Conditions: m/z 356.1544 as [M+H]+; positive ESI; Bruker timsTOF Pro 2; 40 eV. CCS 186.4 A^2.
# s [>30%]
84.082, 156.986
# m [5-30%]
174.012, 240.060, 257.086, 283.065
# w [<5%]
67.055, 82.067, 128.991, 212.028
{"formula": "C17H23ClFN3O2", "smiles": "CC(C)(C)NC(=O)N1CCC(NC(=O)c2ccc(F)c(Cl)c2)CC1", "name": "N-tert-butyl-4-(3-chloro-4-fluorobenzamido)piperidine-1-carboxamide"}
